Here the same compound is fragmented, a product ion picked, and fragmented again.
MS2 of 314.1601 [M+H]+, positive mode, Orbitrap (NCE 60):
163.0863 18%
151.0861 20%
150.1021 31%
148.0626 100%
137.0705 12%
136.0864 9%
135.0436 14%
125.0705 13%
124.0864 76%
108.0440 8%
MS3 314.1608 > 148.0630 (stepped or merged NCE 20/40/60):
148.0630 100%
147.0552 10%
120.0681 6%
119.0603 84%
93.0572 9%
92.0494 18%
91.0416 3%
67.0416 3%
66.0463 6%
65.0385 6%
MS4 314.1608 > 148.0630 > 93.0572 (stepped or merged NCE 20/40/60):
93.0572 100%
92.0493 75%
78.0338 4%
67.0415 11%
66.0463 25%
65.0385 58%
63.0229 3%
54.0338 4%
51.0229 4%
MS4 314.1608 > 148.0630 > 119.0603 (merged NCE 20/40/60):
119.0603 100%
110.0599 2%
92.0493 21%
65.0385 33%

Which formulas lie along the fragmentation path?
C16H20N5O2+ -(C8H12N3O)-> C8H8N2O+ -(C2HNO)-> C6H7N+
C16H20N5O2+ -(C8H12N3O)-> C8H8N2O+ -(CHO)-> C7H7N2+
- Which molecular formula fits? C16H19N5O2
- Candidate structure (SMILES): COc1cc(N2CCN(c3nc(C)cc(C)n3)CC2=O)ccn1
